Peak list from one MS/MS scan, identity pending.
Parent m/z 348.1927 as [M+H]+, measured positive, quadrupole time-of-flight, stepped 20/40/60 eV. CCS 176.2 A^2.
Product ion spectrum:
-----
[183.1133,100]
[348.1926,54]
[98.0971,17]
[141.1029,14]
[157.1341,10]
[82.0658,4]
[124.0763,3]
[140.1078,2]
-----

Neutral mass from [M+H]+: 348.1927 - 1.0073 = 347.1854 Da.
How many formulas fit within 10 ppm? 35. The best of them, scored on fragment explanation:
C15H26FN3O5 -0.6 ppm, 100%
C11H25N9O2S +0.7 ppm, 100%
C18H25N3O4 +2.6 ppm, 100%
C13H26ClN7O2 +5.1 ppm, 100%
Parsimony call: C18H25N3O4 (+2.6 ppm, RDBE 8) beats C15H26FN3O5, which covers the fragments equally but needs more heteroatom kinds.
Taking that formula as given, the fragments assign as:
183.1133 C9H15N2O2+, loss of C9H11NO2
157.1341 C8H17N2O+, loss of C10H9NO3
141.1029 C7H13N2O+, loss of C11H13NO3
98.0971 C6H12N+, loss of C12H14N2O4
82.0658 C5H8N+, loss of C13H18N2O4
Likely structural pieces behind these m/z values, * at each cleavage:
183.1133 *C(=O)N1CCC(CNC(C)=O)CC1
157.1341 *N1CCC(CNC(C)=O)CC1
98.0971 *CC1CCN(*)CC1
82.0658 *C1CCN(*)CC1
The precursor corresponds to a C18H25N3O4 species with structure CC(=O)NCC1CCN(C(=O)NCC2COc3ccccc3O2)CC1.
A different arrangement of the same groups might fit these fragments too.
